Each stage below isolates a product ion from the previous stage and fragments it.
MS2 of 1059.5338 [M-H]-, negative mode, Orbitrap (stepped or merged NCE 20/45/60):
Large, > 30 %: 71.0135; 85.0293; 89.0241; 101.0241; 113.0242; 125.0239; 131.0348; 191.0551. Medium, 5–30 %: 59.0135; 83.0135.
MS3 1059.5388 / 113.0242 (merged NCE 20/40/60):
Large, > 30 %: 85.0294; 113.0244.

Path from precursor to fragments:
C52H83O22-, minus C47H78O19 gives C5H5O3-
What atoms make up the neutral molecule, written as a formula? C52H84O22
To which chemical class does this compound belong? Lipids and lipid-like molecules > Prenol lipids > Terpene glycosides
Pathway/superclass/class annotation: Terpenoids > Triterpenoids > Oleanane triterpenoids
Molecular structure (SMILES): CC1(C)CCC2(C(=O)O)C(O)CC3(C)C(=CCC4C5(C)CCC(OC6OC(COC7OCC(O)C(O)C7OC7OCC(O)C(O)C7O)C(O)C(O)C6OC6OC(CO)C(O)C(O)C6O)C(C)(C)C5CCC43C)C2C1
